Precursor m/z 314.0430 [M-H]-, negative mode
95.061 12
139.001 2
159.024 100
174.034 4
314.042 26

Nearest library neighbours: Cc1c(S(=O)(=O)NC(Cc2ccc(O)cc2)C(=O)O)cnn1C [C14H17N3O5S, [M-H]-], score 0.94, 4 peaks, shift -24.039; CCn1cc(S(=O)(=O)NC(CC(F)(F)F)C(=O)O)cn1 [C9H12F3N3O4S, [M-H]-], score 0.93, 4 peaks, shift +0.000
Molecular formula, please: C9H12F3N3O4S
Assign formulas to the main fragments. 174.034 C5H8N3O2S-; 159.024 C5H7N2O2S-; 95.061 C5H7N2-
Assigned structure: Cc1cnn(C)c1S(=O)(=O)NC(CC(F)(F)F)C(=O)O
Instrument: Bruker timsTOF Pro 2
Energy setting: 20 eV
Collision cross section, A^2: 164.8
